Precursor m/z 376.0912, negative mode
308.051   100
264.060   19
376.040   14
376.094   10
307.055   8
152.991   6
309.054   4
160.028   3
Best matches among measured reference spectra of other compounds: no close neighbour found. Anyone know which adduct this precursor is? [M-H]-. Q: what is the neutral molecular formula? C18H14F3N3O3. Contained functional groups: amide, benzene ring, trifluoromethyl. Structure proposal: O=C(Cn1[nH]c(=O)c2ccccc2c1=O)NCc1cccc(C(F)(F)F)c1. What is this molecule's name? 2-(1,4-dioxo-1,2,3,4-tetrahydrophthalazin-2-yl)-N-{[3-(trifluoromethyl)phenyl]methyl}acetamide. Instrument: Bruker timsTOF Pro 2. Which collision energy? 20 eV. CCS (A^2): 189.5.
